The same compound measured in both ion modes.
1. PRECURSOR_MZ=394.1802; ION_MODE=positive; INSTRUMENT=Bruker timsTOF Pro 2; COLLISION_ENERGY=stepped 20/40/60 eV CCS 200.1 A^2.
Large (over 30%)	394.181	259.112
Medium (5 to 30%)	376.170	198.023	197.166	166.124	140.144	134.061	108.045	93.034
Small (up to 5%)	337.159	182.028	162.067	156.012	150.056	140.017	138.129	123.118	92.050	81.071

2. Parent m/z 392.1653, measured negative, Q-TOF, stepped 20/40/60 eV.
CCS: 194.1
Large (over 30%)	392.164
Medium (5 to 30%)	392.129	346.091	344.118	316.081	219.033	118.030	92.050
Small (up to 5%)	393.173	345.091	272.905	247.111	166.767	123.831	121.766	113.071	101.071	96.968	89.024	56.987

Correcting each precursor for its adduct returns 393.1729 from 394.1802 as [M+H]+, 393.1726 from 392.1653 as [M-H]-.
{"formula": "C19H27N3O4S", "fragments": "from the [M-H]- precursor, 345.091 C17H17N2O4S-; 118.030 C7H4NO-; 92.050 C6H6N-", "smiles": "CC(=O)Nc1ccc(S(=O)(=O)NCC(=O)N2CCC3CCCCC3C2)cc1"}
